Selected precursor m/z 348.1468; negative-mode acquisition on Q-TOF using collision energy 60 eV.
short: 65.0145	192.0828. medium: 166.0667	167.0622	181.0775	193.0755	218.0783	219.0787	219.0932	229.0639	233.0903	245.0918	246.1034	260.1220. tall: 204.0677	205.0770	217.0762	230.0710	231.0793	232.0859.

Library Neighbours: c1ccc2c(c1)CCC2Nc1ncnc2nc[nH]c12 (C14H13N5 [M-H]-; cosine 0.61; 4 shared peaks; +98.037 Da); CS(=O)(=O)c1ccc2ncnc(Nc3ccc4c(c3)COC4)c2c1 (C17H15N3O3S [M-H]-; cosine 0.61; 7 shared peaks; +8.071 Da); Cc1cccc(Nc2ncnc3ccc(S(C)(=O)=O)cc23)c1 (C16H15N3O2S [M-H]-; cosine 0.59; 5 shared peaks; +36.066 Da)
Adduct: [M-H]-
Neutral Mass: 349.1539
Formula: C19H19N5O2
Fragments: 246.1034 C16H12N3-; 219.0932 C15H11N2-; 205.0770 C14H9N2-; 181.0775 C12H9N2-; 166.0667 C12H8N-
Rdbe: 13
Smiles: CCN1CC(=Cc2cnnn2C)c2nc3ccccc3c(C(=O)O)c2C1
